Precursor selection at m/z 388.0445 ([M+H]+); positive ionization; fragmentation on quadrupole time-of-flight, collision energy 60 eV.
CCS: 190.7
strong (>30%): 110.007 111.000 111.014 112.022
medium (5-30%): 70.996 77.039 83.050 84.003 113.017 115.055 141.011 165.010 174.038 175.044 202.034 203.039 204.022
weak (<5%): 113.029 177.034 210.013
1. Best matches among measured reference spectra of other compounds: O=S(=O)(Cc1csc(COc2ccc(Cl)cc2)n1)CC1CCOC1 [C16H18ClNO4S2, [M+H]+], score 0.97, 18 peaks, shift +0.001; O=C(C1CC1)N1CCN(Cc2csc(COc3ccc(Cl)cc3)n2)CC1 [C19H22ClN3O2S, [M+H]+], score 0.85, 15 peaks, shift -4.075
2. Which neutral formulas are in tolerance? C16H18ClNO4S2 (+1.7 ppm), C17H6ClN9O (-3.0 ppm), C11H19Cl2N5O2S2 (+3.9 ppm), C14H17ClF3NO2S2 (+8.0 ppm); 185 CHNOPSFCl formulas within 10 ppm
3. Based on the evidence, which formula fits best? C16H18ClNO4S2
4. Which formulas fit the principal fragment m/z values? 141.011 C7H6ClO+; 112.022 C5H6NS+; 111.014 C5H5NS+; 111.000 C6H4Cl+; 110.007 C5H4NS+
5. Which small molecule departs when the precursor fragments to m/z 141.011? C9H13NO3S2
6. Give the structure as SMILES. O=S(=O)(Cc1csc(COc2ccc(Cl)cc2)n1)C1CCOCC1
